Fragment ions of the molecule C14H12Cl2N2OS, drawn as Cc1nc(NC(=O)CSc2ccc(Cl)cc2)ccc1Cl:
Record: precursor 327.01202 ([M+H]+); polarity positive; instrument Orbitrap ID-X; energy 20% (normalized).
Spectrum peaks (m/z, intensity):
**MAJOR (over 30%)** 143.03697 [C6H8ClN2+],327.01196 [C14H13Cl2N2OS+]
**MODERATE (5 to 30%)** 156.98725 [C7H6ClS+],183.03196 [C8H8ClN2O+],309.00165 [C14H11Cl2N2S+]
**MINOR (up to 5%)** 184.03964 [C8H9ClN2O+]
